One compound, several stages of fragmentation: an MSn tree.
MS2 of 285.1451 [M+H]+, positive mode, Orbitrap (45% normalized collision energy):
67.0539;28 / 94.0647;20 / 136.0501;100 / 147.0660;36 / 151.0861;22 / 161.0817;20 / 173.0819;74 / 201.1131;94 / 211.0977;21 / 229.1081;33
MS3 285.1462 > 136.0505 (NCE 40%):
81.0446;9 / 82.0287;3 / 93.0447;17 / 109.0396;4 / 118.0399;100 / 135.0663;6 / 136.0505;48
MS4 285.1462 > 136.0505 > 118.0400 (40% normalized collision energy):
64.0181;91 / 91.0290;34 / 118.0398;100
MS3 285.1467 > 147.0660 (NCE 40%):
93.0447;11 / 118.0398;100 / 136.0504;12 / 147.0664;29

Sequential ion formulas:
C14H17N6O+ -(C8H11N3)-> C6H6N3O+ -(H2O)-> C6H4N3+
C14H17N6O+ -(C7H10N2O)-> C7H7N4+
Formula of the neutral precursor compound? C14H16N6O. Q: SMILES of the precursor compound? n1cnc2[nH]ccc2c1N1CCCC(c2nc(C)no2)C1.
